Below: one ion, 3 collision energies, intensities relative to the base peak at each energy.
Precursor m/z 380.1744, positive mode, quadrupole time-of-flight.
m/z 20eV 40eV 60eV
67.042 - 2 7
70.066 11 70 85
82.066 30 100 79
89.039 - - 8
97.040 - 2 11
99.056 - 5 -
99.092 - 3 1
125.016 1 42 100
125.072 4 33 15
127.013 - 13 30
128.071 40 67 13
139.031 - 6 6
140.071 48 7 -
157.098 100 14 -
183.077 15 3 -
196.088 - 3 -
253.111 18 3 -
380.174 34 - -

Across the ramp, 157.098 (C7H13N2O2+) is the base peak at the low end and 125.016 (C7H6Cl+) at the high end.
Question: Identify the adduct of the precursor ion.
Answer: [M+H]+
Question: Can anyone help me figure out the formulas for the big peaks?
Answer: 253.111 C13H18ClN2O+, 183.077 C8H11N2O3+, 157.098 C7H13N2O2+, 140.071 C7H10NO2+, 128.071 C6H10NO2+, 125.072 C6H9N2O+, 125.016 C7H6Cl+, 97.040 C4H5N2O+
Question: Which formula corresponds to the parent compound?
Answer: C19H26ClN3O3
Question: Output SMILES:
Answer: CC(C)C(CNC(=O)N1CCC2(CC1)NC(=O)CO2)c1ccc(Cl)cc1
